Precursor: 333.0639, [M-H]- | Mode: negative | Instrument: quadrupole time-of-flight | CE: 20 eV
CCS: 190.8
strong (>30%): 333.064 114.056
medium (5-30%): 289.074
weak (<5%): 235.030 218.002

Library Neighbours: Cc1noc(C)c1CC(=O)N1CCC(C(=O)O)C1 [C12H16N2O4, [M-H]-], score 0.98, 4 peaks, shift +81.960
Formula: C16H15ClN2O4
Smiles: c1(Cl)ccc(-c2nc(CC(=O)N3CCC(C(=O)O)C3)co2)cc1
